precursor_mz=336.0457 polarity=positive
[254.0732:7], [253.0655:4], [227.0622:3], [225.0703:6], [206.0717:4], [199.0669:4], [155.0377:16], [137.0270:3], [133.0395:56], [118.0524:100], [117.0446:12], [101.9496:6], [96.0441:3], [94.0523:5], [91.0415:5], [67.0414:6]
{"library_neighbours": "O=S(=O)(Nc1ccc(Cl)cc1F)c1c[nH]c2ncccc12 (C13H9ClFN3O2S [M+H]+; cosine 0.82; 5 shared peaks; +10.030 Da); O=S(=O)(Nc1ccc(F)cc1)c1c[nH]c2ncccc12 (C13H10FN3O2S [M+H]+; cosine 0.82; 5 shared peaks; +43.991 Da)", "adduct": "[M+H]+", "neutral_mass": "335.0376", "candidate_formulas": "C12H4F3N7O2 (+1.7 ppm), C8H18ClN3O5S2 (+2.3 ppm), C14H10FN3O4S (+2.4 ppm), C10H9F3N5O3P (-3.2 ppm); 46 CHNOPSFCl formulas within 5 ppm", "formula": "C14H10FN3O4S", "fragments": "118.0524 C7H6N2+, 117.0446 C7H5N2+, 91.0415 C6H5N+", "groups": "carboxylic acid, aniline nitrogen, sulfonamide, benzene ring, pyridine, aryl fluoride", "smiles": "O=C(O)c1cc(F)ccc1NS(=O)(=O)c1c[nH]c2ncccc12", "instrument": "Orbitrap ID-X", "collision_energy": "60% (normalized)"}
